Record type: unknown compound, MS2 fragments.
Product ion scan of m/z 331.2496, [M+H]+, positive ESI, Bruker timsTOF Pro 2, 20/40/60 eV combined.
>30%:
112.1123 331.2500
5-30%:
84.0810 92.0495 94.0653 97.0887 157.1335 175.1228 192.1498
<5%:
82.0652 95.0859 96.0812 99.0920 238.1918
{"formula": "C19H30N4O", "groups": "amide; secondary amine; tertiary amine; pyridine; piperidine", "smiles": "CC1(C)CCCNC1C(=O)NC1CCN(Cc2cccnc2)CC1", "name": "3,3-dimethyl-N-{1-[(pyridin-3-yl)methyl]piperidin-4-yl}piperidine-2-carboxamide"}
